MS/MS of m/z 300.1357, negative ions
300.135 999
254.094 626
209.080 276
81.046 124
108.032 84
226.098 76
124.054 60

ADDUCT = [M-H]-
NEUTRAL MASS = 301.1426
FORMULA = C16H19N3O3
FRAGMENTS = 254.094 C14H12N3O2-; 226.098 C13H12N3O-; 209.080 C9H11N3O3-; 108.032 C5H4N2O-; 81.046 C4H5N2-
NEUTRAL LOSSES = C2H6O (ethanol) to 254.094
SMILES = O(CC)C(=O)C(Cc1ccccc1)NC(=O)c1cn[nH]c1C
NAME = ethyl 2-[(5-methyl-1H-pyrazol-4-yl)formamido]-3-phenylpropanoate
INSTRUMENT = Bruker timsTOF Pro 2
COLLISION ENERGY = 20 eV
CCS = 177.8
